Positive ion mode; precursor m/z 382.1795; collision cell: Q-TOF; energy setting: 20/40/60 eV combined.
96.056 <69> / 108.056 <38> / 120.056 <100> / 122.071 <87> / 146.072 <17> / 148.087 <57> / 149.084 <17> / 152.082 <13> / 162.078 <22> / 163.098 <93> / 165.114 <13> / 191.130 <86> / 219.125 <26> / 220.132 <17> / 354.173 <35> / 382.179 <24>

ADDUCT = [M+H]+
FORMULA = C19H20FN7O
FRAGMENTS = 163.098 C8H11N4+, 122.071 C6H8N3+, 120.056 C6H6N3+
GROUPS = amide; benzene ring; piperazine; pyrimidine; aryl fluoride
SMILES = CC(C(=O)N1CCN(c2ncccn2)CC1)n1cc(-c2ccccc2F)nn1
NAME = 2-[4-(2-fluorophenyl)-1H-1,2,3-triazol-1-yl]-1-[4-(pyrimidin-2-yl)piperazin-1-yl]propan-1-one
